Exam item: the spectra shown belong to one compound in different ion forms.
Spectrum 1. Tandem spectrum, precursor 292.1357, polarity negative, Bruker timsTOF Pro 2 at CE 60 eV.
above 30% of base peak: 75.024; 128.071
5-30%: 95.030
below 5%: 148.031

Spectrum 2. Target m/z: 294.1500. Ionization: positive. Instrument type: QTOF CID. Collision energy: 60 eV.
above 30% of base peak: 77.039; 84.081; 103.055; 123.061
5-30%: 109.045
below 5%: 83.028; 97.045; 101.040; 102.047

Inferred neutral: 293.1430 from 292.1357 as [M-H]-, 293.1427 from 294.1500 as [M+H]+
Chemical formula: C16H20FNO3
Key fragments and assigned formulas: from the [M+H]+ precursor, 123.061 C8H8F+; 109.045 C7H6F+; 103.055 C8H7+; 84.081 C5H10N+; 77.039 C6H5+
Which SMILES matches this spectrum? CC(CC(=O)N1CCCCC1C(=O)O)c1ccccc1F
